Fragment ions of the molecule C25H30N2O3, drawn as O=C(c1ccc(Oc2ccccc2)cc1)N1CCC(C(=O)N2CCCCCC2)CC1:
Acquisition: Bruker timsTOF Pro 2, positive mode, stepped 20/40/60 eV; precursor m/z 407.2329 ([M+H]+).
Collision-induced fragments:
mz <- c(115.0546, 141.0704, 169.0651, 197.0604, 308.1281, 407.2341)
height <- c(5, 23, 3, 100, 5, 44)
